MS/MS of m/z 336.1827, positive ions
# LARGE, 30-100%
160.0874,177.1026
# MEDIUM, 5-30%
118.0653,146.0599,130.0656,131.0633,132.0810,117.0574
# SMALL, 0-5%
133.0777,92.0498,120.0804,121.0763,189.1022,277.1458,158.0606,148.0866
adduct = [M+H]+
candidate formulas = C16H30FNOS2 (+0.4 ppm), C19H21N5O (+2.4 ppm), C17H26N3O2P (-2.5 ppm), C18H26ClN3O (-3.0 ppm); 26 CHNOPSFCl formulas within 10 ppm
formula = C19H21N5O
groups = lactam, nitrile, pyridine
smiles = C(Nc1nc(C)cc(C)c1C#N)C1CC(=O)N(C)C1c1cccnc1
instrument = Bruker timsTOF Pro 2
collision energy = 40 eV
ccs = 183.6
